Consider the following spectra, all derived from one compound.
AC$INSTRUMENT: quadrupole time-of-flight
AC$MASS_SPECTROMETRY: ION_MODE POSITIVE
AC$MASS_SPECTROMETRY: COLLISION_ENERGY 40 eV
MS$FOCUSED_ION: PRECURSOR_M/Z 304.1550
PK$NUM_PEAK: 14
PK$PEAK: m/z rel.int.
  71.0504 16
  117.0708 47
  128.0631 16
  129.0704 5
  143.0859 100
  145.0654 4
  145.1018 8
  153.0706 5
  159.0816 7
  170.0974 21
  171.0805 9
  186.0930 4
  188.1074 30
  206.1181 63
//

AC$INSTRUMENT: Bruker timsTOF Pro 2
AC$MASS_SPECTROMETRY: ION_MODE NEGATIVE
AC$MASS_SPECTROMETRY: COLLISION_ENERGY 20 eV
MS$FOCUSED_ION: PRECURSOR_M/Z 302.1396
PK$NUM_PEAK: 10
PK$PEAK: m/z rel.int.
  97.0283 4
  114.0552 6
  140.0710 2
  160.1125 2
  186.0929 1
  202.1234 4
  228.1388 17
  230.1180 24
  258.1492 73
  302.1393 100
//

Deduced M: 303.1477 from 304.1550 as [M+H]+, 303.1469 from 302.1396 as [M-H]-.
MolecularFormula: C17H21NO4
Interpreted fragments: from the [M-H]- precursor, 258.1492 C16H20NO2-; 230.1180 C14H16NO2-; 228.1388 C15H18NO-; 202.1234 C13H16NO-; 114.0552 C5H8NO2-
Title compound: 2-[1-(oxolane-2-carbonyl)piperidin-4-yl]benzoic acid
Top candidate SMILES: O=C(O)c1ccccc1C1CCN(C(=O)C2CCCO2)CC1
